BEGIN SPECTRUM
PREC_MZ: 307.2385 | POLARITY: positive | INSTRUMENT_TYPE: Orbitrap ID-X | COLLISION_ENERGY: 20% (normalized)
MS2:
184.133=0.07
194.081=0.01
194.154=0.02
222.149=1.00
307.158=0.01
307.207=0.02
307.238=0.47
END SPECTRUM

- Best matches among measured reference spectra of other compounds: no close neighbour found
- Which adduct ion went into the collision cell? [M+H]+
- Which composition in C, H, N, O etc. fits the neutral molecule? C18H30N2O2
- What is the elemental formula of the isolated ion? C18H31N2O2+
- Write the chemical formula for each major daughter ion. 222.149 C13H20NO2+
- RDBE: 5
- Best-matching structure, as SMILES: O=C(C1CCC(C(=O)N2CCCCC2)CC1)N1CCCCC1
